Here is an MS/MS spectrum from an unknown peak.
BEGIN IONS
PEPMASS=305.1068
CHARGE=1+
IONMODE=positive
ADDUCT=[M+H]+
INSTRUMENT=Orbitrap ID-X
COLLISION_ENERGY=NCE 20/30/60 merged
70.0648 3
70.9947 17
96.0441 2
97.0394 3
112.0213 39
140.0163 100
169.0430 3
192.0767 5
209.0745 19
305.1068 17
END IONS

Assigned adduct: [M+H]+. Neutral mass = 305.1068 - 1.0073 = 304.0995 Da.
Accurate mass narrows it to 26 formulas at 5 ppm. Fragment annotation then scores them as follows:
C14H16N4O2S +0.4 ppm, 100%
C8H22Cl2N6S -2.8 ppm, 11%
C9H17ClN8S +3.2 ppm, 41%
C11H17FN4O3S -3.3 ppm, 100%
C9H16F4N4OS +4.7 ppm, 33%
Equal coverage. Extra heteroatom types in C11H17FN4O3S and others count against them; C14H16N4O2S stands (+0.4 ppm, RDBE 9).
Assign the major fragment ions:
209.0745 C10H13N2OS+, loss of C4H4N2O
192.0767 C9H10N3O2+, loss of C5H7NS
140.0163 C6H6NOS+, loss of C8H11N3O
112.0213 C5H6NS+, loss of C9H11N3O2
97.0394 C4H5N2O+, loss of C10H12N2OS
Output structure Cc1nc(C)c(C(=O)N2CCC(Oc3cnccn3)C2)s1, formula C14H16N4O2S.
